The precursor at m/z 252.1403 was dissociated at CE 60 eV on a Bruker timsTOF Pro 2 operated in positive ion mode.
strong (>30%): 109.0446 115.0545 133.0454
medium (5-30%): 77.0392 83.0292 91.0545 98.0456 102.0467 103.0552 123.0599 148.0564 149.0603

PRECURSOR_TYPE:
[M+H-CH3OH]+
exact_mass_neutral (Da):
283.1584
Proposed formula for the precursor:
C14H19FNO2+
What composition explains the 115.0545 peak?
C9H7+
Telltale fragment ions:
109.0446 = fluorobenzyl, 91.0545 = benzyl/tropylium
Formula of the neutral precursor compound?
C15H22FNO3
Resolved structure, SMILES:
COC(CN1CCOC(c2ccc(F)c(C)c2)C1)OC
